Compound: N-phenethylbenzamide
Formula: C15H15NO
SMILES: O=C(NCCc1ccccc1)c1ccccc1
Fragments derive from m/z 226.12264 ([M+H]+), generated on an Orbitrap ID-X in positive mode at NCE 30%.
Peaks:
MAJOR, > 30 %	105.03324 105.06952
MINOR, ≤ 5 %	95.04886
